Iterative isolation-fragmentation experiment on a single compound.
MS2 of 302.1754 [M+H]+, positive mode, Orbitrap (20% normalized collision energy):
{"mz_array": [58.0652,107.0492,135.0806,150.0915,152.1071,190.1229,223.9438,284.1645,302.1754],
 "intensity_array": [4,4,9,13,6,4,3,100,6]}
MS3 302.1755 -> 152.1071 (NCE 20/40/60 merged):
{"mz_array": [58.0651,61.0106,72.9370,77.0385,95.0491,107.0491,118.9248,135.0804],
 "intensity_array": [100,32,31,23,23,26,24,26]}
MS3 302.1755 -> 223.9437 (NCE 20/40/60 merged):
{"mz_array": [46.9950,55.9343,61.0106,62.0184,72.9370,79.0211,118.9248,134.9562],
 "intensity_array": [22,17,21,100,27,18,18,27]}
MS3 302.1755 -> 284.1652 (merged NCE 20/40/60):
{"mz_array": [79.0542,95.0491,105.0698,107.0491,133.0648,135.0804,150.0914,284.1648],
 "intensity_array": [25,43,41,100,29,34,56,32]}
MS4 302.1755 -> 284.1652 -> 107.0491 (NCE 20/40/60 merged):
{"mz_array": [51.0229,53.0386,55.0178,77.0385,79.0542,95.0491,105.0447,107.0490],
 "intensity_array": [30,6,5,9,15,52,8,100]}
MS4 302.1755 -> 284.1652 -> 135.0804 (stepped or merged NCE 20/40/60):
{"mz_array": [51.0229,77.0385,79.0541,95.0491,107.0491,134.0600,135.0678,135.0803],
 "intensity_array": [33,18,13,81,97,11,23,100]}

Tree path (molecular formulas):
C18H24NO3+ -(C9H10O2)-> C9H14NO+
C18H24NO3+ -(H2O)-> C18H22NO2+ -(C11H15NO)-> C7H7O+
C18H24NO3+ -(H2O)-> C18H22NO2+ -(C9H11NO)-> C9H11O+
formula	C18H23NO3
name	isoxsuprine
smiles	CC(COc1ccccc1)NC(C)C(O)c1ccc(O)cc1
